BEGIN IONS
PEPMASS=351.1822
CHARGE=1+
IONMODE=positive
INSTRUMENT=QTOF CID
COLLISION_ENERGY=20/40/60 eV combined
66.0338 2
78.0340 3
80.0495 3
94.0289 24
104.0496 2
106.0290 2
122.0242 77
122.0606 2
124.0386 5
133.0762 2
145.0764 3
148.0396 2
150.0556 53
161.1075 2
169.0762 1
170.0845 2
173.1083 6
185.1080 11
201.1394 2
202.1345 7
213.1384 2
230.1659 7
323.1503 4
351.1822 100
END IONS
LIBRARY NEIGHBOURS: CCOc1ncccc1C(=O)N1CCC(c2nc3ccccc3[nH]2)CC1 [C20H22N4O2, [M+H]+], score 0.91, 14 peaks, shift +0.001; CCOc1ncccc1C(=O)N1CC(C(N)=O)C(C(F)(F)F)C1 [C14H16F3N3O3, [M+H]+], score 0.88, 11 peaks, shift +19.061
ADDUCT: [M+H]+
CANDIDATE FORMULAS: C13H27F4N2O2P (+0.8 ppm), C20H22N4O2 (+1.8 ppm), C12H26N6O4S (+3.7 ppm), C17H23F5N2 (-9.2 ppm), C14H26F4O5 (+9.4 ppm); 48 CHNOPSFCl formulas within 10 ppm
FORMULA: C20H22N4O2
PRECURSOR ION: C20H23N4O2+
SMILES: CCOc1ncccc1C(=O)N1CCCC(c2nc3ccccc3[nH]2)C1
